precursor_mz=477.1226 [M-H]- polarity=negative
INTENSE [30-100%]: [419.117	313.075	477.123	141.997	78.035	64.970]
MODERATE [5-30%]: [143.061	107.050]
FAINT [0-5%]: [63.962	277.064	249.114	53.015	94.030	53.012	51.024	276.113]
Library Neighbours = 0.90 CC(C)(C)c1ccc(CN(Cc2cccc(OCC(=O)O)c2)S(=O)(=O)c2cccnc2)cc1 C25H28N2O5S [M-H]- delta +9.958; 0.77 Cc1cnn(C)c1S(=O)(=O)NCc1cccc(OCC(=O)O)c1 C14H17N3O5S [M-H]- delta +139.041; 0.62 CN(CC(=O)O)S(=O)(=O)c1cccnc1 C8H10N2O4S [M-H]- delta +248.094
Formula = C24H22N4O5S
Precursor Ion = C24H21N4O5S-
Rdbe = 16
Class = Organoheterocyclic compounds > Azoles > Pyrazoles
Name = Taprenepag
Smiles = O=C(O)COc1cccc(CN(Cc2ccc(-n3cccn3)cc2)S(=O)(=O)c2cccnc2)c1
Instrument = Orbitrap ID-X, MSn scans merged into one pseudo-MS2
Collision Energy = NCE 20/30/40/60 merged
